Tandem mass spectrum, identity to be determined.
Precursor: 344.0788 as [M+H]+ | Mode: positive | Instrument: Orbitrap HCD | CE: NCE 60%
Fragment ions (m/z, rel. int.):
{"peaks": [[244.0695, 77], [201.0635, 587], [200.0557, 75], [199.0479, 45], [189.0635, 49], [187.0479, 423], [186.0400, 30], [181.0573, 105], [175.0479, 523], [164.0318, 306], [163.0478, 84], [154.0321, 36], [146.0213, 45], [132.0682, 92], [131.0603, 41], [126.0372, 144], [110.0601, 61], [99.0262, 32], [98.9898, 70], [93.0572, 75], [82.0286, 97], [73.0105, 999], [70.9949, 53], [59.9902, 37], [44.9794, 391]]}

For [M+H]+ the neutral molecule weighs 344.0788 - 1.0073 = 343.0715.
46 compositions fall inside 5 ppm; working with C13H12F3N5OS (+0.2 ppm; RDBE 9).
What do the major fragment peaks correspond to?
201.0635 C9H8F3N2+, loss of C4H5N3OS
187.0479 C8H6F3N2+, loss of C5H7N3OS
181.0573 C9H7F2N2+, loss of C4H6FN3OS
175.0479 C7H6F3N2+, loss of C6H7N3OS
82.0286 C4H4NO+, loss of C9H9F3N4S
Pieces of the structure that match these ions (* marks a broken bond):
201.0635 *C1CN(c2cc(C(F)(F)F)ccn2)C1
187.0479 *CN(C*)c1cc(C(F)(F)F)ccn1
The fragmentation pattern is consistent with Cc1nnsc1C(=O)NC1CN(c2cc(C(F)(F)F)ccn2)C1, formula C13H12F3N5OS.
